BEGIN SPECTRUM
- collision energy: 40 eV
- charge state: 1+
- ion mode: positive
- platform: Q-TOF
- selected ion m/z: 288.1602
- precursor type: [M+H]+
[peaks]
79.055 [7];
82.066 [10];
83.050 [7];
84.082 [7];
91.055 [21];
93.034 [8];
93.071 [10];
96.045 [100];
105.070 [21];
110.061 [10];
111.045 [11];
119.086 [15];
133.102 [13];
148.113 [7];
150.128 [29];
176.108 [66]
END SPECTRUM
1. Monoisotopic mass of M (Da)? 287.1521
2. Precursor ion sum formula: C17H22NO3+
3. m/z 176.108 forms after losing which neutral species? C6H8O2
4. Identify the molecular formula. C17H21NO3
5. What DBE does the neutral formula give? 8
6. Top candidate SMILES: CC12CN(C(=O)C3(C(=O)O)CC=CC3)CC1C1C=CC2C1
